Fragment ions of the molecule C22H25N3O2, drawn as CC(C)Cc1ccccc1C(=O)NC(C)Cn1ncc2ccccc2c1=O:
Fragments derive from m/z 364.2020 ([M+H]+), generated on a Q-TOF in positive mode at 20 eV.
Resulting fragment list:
143.086 : 59.8% <C11H11+>
161.097 : 100.0% <C11H13O+>
187.087 : 21.9% <C11H11N2O+>
218.155 : 3.8% <C14H20NO+>
364.203 : 40.9% <C22H26N3O2+>
